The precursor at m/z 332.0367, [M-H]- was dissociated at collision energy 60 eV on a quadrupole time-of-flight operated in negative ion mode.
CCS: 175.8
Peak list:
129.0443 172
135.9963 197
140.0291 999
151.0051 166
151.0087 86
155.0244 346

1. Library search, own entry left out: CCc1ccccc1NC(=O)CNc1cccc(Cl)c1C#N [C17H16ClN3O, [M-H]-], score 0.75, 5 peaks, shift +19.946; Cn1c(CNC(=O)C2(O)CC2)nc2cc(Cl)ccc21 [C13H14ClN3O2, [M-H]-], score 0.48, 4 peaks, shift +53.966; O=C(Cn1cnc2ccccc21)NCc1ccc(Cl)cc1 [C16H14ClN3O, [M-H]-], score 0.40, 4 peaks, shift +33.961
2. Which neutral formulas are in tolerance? C16H13Cl2N3O (+1.2 ppm), C15H13ClN3O2P (+1.8 ppm), C14H17ClFNOS2 (+4.7 ppm), C17H7F4NO2 (+8.1 ppm); 91 CHNOPSFCl formulas within 10 ppm
3. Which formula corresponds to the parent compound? C16H13Cl2N3O
4. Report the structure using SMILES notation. Cc1c(Cl)cccc1NC(=O)CNc1cccc(Cl)c1C#N
